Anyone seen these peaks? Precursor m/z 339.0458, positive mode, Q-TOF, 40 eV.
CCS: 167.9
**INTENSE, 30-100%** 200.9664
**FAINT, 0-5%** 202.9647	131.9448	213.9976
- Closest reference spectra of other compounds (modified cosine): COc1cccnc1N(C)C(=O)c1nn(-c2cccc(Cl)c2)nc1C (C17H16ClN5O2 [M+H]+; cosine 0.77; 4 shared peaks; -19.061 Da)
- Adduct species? [M+H]+
- From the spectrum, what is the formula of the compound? C13H15BrN4O2
- PRECURSOR_FORMULA: C13H16BrN4O2+
- What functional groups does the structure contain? amide; methoxy; pyridine; pyrazole; aryl bromide
- Resolved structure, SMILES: COc1ccc(N(C)C(=O)c2nn(C)c(C)c2Br)nc1
